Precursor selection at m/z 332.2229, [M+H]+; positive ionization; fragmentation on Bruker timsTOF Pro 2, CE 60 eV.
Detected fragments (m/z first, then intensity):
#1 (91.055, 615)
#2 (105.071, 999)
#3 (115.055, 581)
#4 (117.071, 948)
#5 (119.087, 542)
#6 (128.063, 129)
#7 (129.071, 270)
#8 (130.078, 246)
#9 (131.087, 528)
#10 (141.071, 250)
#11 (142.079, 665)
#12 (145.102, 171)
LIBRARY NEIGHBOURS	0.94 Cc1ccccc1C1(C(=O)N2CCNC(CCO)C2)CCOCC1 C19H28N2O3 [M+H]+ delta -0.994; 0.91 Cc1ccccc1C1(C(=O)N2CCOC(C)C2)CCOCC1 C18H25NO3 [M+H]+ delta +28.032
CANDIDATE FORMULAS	C13H29N7OS (+0.6 ppm), C20H29NO3 (+2.7 ppm), C13H26FN7O2 (+7.3 ppm); 12 CHNOPSFCl formulas within 10 ppm
FORMULA	C20H29NO3
GROUPS	amide, methoxy, benzene ring, pyrrolidine
SMILES	C1COCCC1(C(=O)N1CCC(C)(COC)C1)c1ccccc1C
NAME	3-(methoxymethyl)-3-methyl-1-[4-(2-methylphenyl)oxane-4-carbonyl]pyrrolidine
